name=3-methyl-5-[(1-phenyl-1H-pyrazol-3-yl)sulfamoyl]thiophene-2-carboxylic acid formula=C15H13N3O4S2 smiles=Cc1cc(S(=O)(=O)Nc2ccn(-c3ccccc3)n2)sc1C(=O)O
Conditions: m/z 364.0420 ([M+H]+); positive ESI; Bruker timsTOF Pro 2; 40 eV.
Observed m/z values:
over 30%: m/z 159.080, 158.072 [C9H8N3+]
5 to 30%: m/z 131.061, 130.066, 104.051
up to 5%: m/z 298.065, 103.055, 92.050
CCS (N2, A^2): 182.6
